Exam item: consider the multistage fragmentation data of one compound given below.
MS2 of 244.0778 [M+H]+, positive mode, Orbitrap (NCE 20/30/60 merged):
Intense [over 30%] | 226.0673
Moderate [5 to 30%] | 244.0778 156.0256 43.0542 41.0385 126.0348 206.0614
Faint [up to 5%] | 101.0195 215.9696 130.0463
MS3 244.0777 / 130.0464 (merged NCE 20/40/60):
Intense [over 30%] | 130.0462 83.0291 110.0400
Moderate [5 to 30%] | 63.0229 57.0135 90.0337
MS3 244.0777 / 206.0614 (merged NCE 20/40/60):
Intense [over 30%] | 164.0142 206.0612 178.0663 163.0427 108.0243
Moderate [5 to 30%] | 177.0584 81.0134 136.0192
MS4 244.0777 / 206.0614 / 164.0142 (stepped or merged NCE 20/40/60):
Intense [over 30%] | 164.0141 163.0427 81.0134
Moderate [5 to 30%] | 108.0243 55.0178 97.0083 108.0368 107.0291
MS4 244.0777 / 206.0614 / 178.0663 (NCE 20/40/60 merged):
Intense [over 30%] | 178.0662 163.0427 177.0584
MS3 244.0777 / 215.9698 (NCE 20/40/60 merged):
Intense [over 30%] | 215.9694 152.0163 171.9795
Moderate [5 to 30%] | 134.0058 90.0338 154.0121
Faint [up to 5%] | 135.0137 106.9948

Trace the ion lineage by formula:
C11H12F2NO3+, minus C5H6O3 gives C6H6F2N+
C11H12F2NO3+, minus FH3O gives C11H9FNO2+, minus C3H6 gives C8H3FNO2+
C11H12F2NO3+, minus FH3O gives C11H9FNO2+, minus CO gives C10H9FNO+
Formula: C11H11F2NO3
Smiles: c1c(NC(=O)C(C)C)c(F)cc(F)c1C(=O)O
